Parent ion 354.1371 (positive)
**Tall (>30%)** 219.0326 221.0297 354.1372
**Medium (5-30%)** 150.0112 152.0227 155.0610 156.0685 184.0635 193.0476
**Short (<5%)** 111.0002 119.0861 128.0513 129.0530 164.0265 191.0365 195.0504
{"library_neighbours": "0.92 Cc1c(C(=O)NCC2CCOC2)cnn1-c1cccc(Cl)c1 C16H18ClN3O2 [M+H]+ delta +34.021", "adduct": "[M+H]+", "neutral_mass": "353.1295", "candidate_formulas": "C20H20ClN3O (+0.9 ppm), C15H20ClF4N3 (+4.6 ppm), C13H17ClFN9 (+5.3 ppm); 70 CHNOPSFCl formulas within 10 ppm", "formula": "C20H20ClN3O", "fragments": "219.0326 C11H8ClN2O+; 156.0685 C10H8N2+; 155.0610 C10H7N2+", "smiles": "Cc1cc(C)c(NC(=O)c2cnn(-c3ccccc3Cl)c2C)c(C)c1", "instrument": "Bruker timsTOF Pro 2", "collision_energy": "stepped 20/40/60 eV", "ccs": "187.2"}
